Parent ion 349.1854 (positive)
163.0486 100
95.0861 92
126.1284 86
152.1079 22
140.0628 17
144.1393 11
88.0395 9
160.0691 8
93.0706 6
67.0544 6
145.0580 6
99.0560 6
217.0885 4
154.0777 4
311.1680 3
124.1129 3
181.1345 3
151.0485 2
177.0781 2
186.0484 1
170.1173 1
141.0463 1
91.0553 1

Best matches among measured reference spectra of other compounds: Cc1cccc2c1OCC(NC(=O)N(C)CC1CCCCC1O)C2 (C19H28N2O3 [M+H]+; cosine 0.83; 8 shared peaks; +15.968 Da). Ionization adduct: [M+H]+. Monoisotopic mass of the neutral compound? 348.1773. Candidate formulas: C19H31Cl2F (-1.6 ppm), C15H23F3N4O2 (+2.3 ppm), C10H24ClF3N8 (+4.8 ppm), C14H27F3O6 (+6.2 ppm); 43 CHNOPSFCl formulas within 10 ppm. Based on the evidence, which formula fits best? C15H23F3N4O2. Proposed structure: CN(CC1CCCCC1O)C(=O)NCc1cn(C)nc1C(F)(F)F. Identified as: 1-[(2-hydroxycyclohexyl)methyl]-1-methyl-3-{[1-methyl-3-(trifluoromethyl)-1H-pyrazol-4-yl]methyl}urea. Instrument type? Bruker timsTOF Pro 2. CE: 40 eV. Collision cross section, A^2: 177.3.
